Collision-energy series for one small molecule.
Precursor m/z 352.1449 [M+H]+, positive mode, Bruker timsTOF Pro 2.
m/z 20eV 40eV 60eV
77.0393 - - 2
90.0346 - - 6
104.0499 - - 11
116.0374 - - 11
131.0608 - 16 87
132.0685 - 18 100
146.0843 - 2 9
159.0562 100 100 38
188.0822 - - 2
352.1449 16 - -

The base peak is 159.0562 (C9H7N2O+) when the collision energy is low and 132.0685 (C8H8N2+) when it is high.
fragments: 159.0562 C9H7N2O+, 132.0685 C8H8N2+, 131.0608 C8H7N2+, 116.0374 C7H4N2+
formula: C15H21N5O3S
smiles: CN(C)S(=O)(=O)N1CCN(C(=O)c2ccc3c(c2)ncn3C)CC1
